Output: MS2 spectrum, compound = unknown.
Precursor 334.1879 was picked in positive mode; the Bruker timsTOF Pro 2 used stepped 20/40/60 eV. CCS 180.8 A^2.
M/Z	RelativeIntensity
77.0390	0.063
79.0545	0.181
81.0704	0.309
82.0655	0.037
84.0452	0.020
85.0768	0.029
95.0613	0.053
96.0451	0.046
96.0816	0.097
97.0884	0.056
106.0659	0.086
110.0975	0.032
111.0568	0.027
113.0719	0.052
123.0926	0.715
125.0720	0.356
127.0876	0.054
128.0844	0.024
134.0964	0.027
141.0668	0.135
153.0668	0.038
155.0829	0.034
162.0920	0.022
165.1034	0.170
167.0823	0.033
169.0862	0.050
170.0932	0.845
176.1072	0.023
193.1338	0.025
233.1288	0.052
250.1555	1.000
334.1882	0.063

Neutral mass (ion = [M+H]+): 334.1879 - 1.0073 = 333.1806 Da.
We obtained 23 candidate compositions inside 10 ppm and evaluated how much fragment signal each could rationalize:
C16H23N5O3 +1.6 ppm, 100%
C11H24ClN9O +4.2 ppm, 99%
C10H24N9O2P +4.7 ppm, 100%
C14H22F3N5O +8.9 ppm, 99%
Equal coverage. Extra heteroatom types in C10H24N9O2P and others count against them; C16H23N5O3 stands (+1.6 ppm, RDBE 8).
Fragment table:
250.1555 C13H20N3O2+, loss of C3H4N2O
170.0932 C7H12N3O2+, loss of C9H12N2O
165.1034 C9H13N2O+, loss of C7H11N3O2
141.0668 C6H9N2O2+, loss of C10H15N3O
125.0720 C6H9N2O+, loss of C10H15N3O2
123.0926 C7H11N2+, loss of C9H13N3O3
96.0816 C6H10N+, loss of C10H14N4O3
81.0704 C6H9+, loss of C10H15N5O3
79.0545 C6H7+, loss of C10H17N5O3
Possible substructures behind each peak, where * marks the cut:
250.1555 *C1(NCc2cc(=O)n(C)c(=O)n2C)CCCCC1
170.0932 *NCc1cc(=O)n(C)c(=O)n1C
165.1034 *C1(c2noc(C)n2)CCCCC1
141.0668 *c1cc(=O)n(C)c(=O)n1C
Candidate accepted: Cc1nc(C2(NCc3cc(=O)n(C)c(=O)n3C)CCCCC2)no1, C16H23N5O3.
